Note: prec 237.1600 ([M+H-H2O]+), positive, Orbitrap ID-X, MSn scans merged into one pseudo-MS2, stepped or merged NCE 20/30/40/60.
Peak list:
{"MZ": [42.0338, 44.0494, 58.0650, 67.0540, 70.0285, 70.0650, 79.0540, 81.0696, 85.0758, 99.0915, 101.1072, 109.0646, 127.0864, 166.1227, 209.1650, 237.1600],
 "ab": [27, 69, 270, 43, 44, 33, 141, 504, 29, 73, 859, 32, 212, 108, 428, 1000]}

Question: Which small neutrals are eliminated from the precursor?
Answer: CO (carbon monoxide) to 209.1650
Question: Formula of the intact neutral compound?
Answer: C13H22N2O3
Question: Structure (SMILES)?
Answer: CN1CCN(C(=O)CC2(C(=O)O)CCCC2)CC1
